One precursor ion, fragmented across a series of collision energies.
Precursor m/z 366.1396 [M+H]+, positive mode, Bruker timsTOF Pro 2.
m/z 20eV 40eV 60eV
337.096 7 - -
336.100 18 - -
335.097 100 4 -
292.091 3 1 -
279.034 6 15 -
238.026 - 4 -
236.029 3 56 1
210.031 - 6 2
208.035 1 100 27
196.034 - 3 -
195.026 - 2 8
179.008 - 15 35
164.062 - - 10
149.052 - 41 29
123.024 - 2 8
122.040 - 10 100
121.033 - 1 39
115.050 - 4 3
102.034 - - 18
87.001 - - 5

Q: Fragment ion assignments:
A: 335.097 C15H16FN4O2S+, 279.034 C11H8FN4O2S+, 236.029 C10H7FN3OS+, 208.035 C9H7FN3S+, 179.008 C8H4FN2S+
Q: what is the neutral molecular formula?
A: C16H20FN5O2S
Q: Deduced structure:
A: c1(F)ccccc1-c1nnc(SCC(=O)NC(=O)NC)n1CC(C)C
